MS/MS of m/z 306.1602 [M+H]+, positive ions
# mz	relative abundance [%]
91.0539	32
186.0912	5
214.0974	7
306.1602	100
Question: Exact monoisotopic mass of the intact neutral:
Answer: 305.1528
Question: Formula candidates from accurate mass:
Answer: C19H19N3O (+0.4 ppm), C11H20F5N3O (+0.9 ppm), C13H24ClF4N (-1.4 ppm), C8H22ClF2N7O (-4.3 ppm); 10 CHNOPSFCl formulas within 5 ppm
Question: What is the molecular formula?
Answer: C19H19N3O
Question: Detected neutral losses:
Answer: C7H8 (toluene) to 214.0974
Question: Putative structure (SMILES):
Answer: CN(Cc1ccccc1)Cc1cc(=O)nc(-c2ccccc2)[nH]1
Question: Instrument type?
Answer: Orbitrap ID-X
Question: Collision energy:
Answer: NCE 20%
